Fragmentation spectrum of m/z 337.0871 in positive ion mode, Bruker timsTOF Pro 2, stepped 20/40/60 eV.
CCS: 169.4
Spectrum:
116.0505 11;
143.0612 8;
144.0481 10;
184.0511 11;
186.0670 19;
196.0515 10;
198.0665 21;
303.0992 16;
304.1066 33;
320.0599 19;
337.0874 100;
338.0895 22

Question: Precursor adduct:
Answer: [M+H]+
Question: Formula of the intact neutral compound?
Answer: C16H12N6OS
Question: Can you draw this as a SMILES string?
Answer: n1(-c2ccccc2)ncc2c(=O)[nH]c(CSc3ncccn3)nc21
